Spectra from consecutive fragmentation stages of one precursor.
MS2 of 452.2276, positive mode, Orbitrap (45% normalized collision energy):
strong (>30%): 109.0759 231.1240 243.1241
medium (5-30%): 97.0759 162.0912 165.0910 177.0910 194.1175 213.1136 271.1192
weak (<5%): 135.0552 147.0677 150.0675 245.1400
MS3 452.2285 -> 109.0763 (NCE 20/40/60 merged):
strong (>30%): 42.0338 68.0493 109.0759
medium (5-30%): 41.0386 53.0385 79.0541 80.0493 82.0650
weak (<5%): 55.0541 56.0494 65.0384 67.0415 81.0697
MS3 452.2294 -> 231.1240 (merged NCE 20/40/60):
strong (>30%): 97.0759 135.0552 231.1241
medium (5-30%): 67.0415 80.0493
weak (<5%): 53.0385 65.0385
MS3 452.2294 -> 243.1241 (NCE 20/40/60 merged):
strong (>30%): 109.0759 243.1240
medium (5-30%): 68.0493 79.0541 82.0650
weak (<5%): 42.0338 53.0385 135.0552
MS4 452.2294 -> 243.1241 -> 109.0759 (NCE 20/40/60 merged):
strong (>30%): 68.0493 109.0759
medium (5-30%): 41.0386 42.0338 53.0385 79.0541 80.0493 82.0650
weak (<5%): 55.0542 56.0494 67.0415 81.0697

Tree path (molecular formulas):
C24H30N5O4+ -(C18H21N3O4)-> C6H9N2+
C24H30N5O4+ -(C12H15NO3)-> C12H15N4O+
C24H30N5O4+ -(C11H15NO3)-> C13H15N4O+ -(C7H6N2O)-> C6H9N2+
Adduct: [M+H]+
Formula: C24H29N5O4
Smiles: COc1ccc(CCNC(=O)Cn2c(-n3nc(C)cc3C)nc3c(c2=O)CCC3)cc1OC
